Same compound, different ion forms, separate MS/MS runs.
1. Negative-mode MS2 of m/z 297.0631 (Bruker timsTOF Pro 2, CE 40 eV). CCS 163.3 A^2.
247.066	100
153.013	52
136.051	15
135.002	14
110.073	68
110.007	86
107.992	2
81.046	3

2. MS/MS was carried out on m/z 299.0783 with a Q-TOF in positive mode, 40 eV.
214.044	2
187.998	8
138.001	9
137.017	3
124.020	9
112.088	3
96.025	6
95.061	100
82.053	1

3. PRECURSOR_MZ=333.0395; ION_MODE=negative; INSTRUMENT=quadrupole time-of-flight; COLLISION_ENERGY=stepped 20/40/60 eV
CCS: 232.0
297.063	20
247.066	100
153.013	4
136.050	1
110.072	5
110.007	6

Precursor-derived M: 298.0704 from 297.0631 as [M-H]-; 298.0710 from 299.0783 as [M+H]+; 298.0701 from 333.0395 as [M+Cl]-.
Question: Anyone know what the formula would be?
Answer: C12H12F2N4OS
Question: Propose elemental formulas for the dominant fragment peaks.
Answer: from the [M+Cl]- precursor, 297.063 C12H11F2N4OS-; 247.066 C11H11N4OS-; 153.013 C6H5N2OS-; 110.072 C5H8N3-; 110.007 C5H4NS-
Question: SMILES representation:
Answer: O=C(NCCc1ncc[nH]1)c1cccnc1SC(F)F
